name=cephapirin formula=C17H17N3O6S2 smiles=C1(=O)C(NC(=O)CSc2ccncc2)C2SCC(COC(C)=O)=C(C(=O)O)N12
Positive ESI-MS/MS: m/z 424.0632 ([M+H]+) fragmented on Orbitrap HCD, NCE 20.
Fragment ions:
Product m/z = 112.021; 126.037; 141.048; 152.016; 165.048; 181.043; 209.038; 226.023; 253.010; 292.057; 320.052; 364.041
Abund = 0.256; 0.024; 0.360; 0.592; 0.052; 0.292; 0.053; 0.117; 0.028; 1.000; 0.059; 0.033
annotation = C5H6NS+; C6H8NS+; C6H9N2S+; C7H6NOS+; C8H9N2S+; C8H9N2OS+; C9H9N2O2S+; C9H10N2OS2+; C10H9N2O2S2+; -; C14H14N3O2S2+; C15H14N3O4S2+
